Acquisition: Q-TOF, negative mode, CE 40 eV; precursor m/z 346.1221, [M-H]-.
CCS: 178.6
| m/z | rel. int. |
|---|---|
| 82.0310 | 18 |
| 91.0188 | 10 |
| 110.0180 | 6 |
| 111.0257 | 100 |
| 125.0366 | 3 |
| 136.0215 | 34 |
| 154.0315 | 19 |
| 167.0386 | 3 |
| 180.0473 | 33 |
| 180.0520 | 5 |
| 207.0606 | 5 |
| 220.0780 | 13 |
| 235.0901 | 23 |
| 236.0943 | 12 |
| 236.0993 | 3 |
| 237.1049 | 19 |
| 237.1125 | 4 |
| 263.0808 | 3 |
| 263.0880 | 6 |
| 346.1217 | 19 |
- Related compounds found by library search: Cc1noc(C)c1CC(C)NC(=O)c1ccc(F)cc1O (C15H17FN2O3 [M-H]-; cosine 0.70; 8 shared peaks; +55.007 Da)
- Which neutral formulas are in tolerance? C17H18FN3O4 (+3.6 ppm), C14H22FN3O4S (-6.1 ppm), C14H18N7O2P (+9.8 ppm); 73 CHNOPSFCl formulas within 10 ppm
- Neutral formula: C17H18FN3O4
- What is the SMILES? Cc1cc(C(=O)N2CCCC(NC(=O)c3cccc(F)c3O)C2)on1
